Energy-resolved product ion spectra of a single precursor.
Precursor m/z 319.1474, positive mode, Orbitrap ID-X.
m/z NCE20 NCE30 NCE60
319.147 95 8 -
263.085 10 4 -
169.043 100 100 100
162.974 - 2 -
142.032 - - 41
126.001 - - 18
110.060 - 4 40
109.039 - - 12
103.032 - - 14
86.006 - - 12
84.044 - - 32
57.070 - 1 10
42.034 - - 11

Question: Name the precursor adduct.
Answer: [M+H]+
Question: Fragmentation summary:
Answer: 169.043 C7H9N2OS+; 126.001 C5H4NOS+; 109.039 C5H5N2O+
Question: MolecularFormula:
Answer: C17H22N2O2S
Question: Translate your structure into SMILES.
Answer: Cc1cc(=O)nc(SCCOc2ccc(C(C)(C)C)cc2)[nH]1
